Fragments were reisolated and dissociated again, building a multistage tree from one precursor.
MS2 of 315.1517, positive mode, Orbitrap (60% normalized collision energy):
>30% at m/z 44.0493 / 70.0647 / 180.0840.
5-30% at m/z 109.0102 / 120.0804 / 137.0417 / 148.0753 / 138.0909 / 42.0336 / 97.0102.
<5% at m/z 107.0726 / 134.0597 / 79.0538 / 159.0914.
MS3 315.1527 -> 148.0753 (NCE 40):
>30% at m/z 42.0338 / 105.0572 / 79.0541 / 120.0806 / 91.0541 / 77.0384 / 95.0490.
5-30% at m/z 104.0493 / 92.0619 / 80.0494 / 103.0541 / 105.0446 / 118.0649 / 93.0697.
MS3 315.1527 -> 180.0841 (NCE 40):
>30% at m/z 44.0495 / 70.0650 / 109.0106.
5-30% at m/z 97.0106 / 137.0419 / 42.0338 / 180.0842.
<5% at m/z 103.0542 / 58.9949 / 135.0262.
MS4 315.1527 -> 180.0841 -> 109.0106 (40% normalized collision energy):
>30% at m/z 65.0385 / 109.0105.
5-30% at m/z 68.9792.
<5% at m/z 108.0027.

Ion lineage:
C18H23N2OS+ -(C9H13NS)-> C9H10NO+
C18H23N2OS+ -(C8H9NO)-> C10H14NS+ -(C4H9N)-> C6H5S+
1. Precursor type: [M+H]+
2. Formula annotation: C18H22N2OS
3. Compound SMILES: Cc1ccccc1NC(=O)CN1CCC(c2cccs2)CC1
